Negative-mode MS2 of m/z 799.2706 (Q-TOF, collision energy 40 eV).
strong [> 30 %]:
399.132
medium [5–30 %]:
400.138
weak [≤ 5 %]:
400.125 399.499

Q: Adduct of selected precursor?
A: [2M-H]-
Q: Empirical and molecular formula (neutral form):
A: C22H19F3N2O2
